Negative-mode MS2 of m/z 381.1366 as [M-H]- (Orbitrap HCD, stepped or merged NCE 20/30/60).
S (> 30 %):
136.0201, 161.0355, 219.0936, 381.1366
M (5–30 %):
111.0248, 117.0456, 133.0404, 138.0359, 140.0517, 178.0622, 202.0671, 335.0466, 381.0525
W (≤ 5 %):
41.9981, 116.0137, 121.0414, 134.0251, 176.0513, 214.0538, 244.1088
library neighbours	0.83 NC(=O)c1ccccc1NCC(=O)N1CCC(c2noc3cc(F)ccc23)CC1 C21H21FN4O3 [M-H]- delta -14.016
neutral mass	382.1441
formula	C20H19FN4O3
diagnostic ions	41.9981 = cyanate
smiles	O=C(NCC(=O)N1CCC(c2noc3cc(F)ccc23)CC1)c1cccnc1
